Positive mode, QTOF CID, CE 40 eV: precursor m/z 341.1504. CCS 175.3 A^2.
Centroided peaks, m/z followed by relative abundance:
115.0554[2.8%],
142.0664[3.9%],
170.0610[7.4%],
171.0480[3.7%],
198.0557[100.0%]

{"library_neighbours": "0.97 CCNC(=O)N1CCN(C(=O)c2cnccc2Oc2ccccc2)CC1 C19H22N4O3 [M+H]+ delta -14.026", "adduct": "[M+H]+", "formula": "C19H20N2O4", "fragments": "198.0557 C12H8NO2+, 170.0610 C11H8NO+, 142.0664 C10H8N+", "smiles": "COC(=O)C1CN(C(=O)c2ccccc2Oc2cccnc2)CC1C"}
